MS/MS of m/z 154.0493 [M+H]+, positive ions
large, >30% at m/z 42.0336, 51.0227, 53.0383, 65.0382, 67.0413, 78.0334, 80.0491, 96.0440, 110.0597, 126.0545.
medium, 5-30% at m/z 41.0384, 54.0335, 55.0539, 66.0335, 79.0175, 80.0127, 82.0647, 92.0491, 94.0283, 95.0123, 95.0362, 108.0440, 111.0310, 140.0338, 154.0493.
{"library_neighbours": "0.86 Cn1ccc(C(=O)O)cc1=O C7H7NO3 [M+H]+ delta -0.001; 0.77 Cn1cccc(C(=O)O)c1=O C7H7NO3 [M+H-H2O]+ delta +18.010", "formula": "C7H7NO3", "fragments": "126.0545 C6H8NO2+, 80.0491 C5H6N+, 67.0413 C4H5N+", "class": "Pyridines and derivatives / Pyridinecarboxylic acids and derivatives", "smiles": "O=c1ccc(C(=O)O)cn1C", "name": "1-methyl-6-oxo-1,6-dihydropyridine-3-carboxylic acid", "instrument": "Orbitrap ID-X", "collision_energy": "NCE 60%"}
